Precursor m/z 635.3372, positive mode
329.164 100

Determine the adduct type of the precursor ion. [2M+Na]+. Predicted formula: C17H23FN2O2. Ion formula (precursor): C34H46F2N4NaO4+. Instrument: Bruker timsTOF Pro 2. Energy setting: 40 eV. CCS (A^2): 255.8.
